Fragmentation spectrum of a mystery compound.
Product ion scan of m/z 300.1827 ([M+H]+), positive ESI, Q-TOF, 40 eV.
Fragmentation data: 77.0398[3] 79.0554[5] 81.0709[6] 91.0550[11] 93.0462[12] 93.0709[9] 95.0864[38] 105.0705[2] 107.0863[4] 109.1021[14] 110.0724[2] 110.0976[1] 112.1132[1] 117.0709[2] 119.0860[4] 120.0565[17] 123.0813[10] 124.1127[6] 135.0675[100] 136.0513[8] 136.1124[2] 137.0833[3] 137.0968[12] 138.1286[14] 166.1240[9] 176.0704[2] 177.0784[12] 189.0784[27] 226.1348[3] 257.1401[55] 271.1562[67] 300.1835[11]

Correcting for [M+H]+, the parent compound comes out at 300.1827 - 1.0073 = 299.1754 Da.
Entry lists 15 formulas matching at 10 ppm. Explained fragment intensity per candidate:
C13H22FN5O2 -1.1 ppm, 64%
C16H21N5O +2.7 ppm, 96%
C16H29NS2 +4.3 ppm, 60%
C13H25N5OS -8.5 ppm, 60%
In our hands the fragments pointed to C16H21N5O: +2.7 ppm, RDBE 9.
Which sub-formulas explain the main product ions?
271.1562 C15H19N4O+, loss of CH3N
257.1401 C14H17N4O+, loss of C2H5N
189.0784 C9H9N4O+, loss of C7H13N
135.0675 C6H7N4+, loss of C10H15NO
120.0565 C6H6N3+, loss of C10H16N2O
109.1021 C8H13+, loss of C8H9N5O
95.0864 C7H11+, loss of C9H11N5O
Annotation: Cc1ccnc(-c2noc(C3CNCC34CCCCC4)n2)n1, C16H21N5O
